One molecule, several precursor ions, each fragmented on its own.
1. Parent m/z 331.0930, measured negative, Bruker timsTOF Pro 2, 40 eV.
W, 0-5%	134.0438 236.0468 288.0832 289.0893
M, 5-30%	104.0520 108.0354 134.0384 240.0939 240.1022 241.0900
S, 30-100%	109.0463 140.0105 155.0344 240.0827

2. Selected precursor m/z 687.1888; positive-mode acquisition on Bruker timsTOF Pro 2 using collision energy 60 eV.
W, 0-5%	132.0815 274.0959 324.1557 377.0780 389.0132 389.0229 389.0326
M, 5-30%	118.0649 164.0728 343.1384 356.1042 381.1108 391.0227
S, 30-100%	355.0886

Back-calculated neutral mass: 332.1003 from 331.0930 as [M-H]-; 332.0998 from 687.1888 as [2M+Na]+.
Formula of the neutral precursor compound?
C17H17FN2O2S
Assign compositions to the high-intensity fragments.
from the [M-H]- precursor, 241.0900 C15H12FNO-; 240.0827 C15H11FNO-; 155.0344 C8H8FS-; 140.0105 C7H5FS-; 109.0463 C7H6F-
Report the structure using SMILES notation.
CSCc1cc(C(=O)NC(C(N)=O)c2ccccc2)ccc1F
